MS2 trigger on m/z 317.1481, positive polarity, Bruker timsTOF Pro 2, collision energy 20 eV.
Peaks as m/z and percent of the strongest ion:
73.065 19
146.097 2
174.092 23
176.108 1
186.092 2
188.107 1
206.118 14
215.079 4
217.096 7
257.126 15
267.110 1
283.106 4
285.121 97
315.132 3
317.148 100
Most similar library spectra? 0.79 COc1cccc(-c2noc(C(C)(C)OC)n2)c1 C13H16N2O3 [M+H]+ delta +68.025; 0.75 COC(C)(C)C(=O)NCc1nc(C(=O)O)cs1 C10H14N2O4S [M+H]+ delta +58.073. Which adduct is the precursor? [M+H]+. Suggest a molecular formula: C15H19F3N2O2. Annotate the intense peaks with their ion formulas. 285.121 C14H16F3N2O+, 257.126 C13H16F3N2+, 206.118 C12H16NO2+, 174.092 C11H12NO+, 73.065 C4H9O+. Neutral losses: CH4O (methanol) to 285.121. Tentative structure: COC(C)(C)C(=O)Nc1cccc2c1CN(CC(F)(F)F)C2.
